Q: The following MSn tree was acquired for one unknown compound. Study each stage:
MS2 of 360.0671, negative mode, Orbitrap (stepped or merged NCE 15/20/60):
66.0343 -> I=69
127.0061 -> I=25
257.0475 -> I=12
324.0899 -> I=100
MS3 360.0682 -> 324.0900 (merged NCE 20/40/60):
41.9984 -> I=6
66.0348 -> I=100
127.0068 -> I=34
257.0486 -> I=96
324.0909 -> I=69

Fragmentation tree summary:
C18H16Cl2N3O- -(ClH)-> C18H15ClN3O-
Which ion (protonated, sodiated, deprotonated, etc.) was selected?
[M+Cl]-
Formula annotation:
C18H16ClN3O
Annotated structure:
O=C(CC(c1ccccc1)n1cccc1)Nc1ccc(Cl)cn1
